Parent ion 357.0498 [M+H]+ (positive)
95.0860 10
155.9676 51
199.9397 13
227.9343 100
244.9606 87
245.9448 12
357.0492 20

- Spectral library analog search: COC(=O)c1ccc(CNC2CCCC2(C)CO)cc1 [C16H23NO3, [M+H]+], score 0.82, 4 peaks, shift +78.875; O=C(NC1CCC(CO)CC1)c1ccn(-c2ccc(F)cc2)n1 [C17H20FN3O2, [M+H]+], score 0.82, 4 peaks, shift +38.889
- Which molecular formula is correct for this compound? C15H17ClN2O2S2
- Parent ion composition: C15H18ClN2O2S2+
- RDBE: 8
- 2D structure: O=C(NC1CCC(CO)CC1)c1csc(-c2ccc(Cl)s2)n1
- MS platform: Bruker timsTOF Pro 2
- Collision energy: 20/40/60 eV combined
- CCS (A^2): 189.1
